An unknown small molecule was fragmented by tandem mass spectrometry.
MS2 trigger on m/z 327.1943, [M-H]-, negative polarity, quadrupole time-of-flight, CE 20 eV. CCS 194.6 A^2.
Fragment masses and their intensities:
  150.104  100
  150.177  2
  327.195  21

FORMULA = C17H24N6O
SMILES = C(=O)(NCc1cccnc1N(C)C)Nc1cnc(C(C)(C)C)nc1
